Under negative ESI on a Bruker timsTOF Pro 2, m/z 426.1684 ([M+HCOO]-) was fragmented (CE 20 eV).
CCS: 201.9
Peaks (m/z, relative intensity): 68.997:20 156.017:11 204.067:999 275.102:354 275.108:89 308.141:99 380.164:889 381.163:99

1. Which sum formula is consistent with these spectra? C21H23N3O4
2. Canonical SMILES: C1CCC(=O)N1c1cccc(C(=O)OC(C)C(=O)NCCc2ccncc2)c1
3. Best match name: 1-{[2-(pyridin-4-yl)ethyl]carbamoyl}ethyl 3-(2-oxopyrrolidin-1-yl)benzoate
